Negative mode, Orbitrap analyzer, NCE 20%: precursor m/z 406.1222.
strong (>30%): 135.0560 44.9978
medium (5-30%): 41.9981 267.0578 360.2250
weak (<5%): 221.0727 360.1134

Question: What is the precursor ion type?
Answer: [M+HCOO]-
Question: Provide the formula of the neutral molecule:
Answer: C18H17F2N3O3
Question: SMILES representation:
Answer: O=C(Nc1ccccc1)NC1C(=O)NCC1c1c(F)cc(OC)cc1F
